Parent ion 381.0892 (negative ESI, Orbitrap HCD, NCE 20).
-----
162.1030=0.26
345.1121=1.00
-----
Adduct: [M+Cl]-
Neutral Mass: 346.1197
Formula: C17H19ClN4O2
Fragments: 345.1121 C17H18ClN4O2-; 162.1030 C9H12N3-
Smiles: COc1cc(NC(=O)N2CCN(c3ccncc3)CC2)ccc1Cl
